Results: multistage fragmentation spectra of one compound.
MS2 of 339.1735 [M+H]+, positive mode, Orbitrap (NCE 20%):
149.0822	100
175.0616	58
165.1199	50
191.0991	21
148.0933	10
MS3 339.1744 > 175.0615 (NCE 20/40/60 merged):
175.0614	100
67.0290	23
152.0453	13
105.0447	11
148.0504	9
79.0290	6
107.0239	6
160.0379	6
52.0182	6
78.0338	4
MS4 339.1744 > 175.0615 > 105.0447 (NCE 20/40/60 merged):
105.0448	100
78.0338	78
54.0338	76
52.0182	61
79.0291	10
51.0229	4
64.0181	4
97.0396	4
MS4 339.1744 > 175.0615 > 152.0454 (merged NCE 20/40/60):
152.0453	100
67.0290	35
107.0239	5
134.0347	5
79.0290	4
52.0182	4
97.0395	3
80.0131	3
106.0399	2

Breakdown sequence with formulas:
C15H21F2N6O+ -(C7H14F2N2)-> C8H7N4O+ -(C2H2N2O)-> C6H5N2+
What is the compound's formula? C15H20F2N6O. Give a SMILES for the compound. C1CC(NC(=O)Nc2ccnc3cc(C)nn23)CCN1CC(F)F. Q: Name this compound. 1-[1-(2,2-difluoroethyl)piperidin-4-yl]-3-{2-methylpyrazolo[1,5-a]pyrimidin-7-yl}urea.
